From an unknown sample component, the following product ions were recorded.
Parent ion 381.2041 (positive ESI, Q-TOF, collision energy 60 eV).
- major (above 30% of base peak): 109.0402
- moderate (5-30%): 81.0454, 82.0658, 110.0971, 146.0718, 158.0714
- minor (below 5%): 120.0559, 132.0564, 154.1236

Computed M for [M+H]+: 381.2041 - 1.0073 = 380.1968
Elemental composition C20H24N6O2 (+2.0 ppm, RDBE 12), picked from 62 formulas within 10 ppm.
Going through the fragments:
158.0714 C9H8N3+, loss of C11H17N3O2
146.0718 C8H8N3+, loss of C12H17N3O2
110.0971 C7H12N+, loss of C13H13N5O2
109.0402 C5H5N2O+, loss of C15H20N4O
82.0658 C5H8N+, loss of C15H17N5O2
81.0454 C4H5N2+, loss of C16H20N4O2
Substructures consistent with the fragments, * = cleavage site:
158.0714 *CCC(*)Nc1ccc(C#N)cn1
146.0718 *CC(*)Nc1ccc(C#N)cn1
109.0402 *C(=O)c1c[nH]c(C)n1
82.0658 *C1CCN(*)CC1
Everything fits Cc1nc(C(=O)N2CCC(C3OCCC3Nc3ccc(C#N)cn3)CC2)c[nH]1, a C20H24N6O2 molecule.
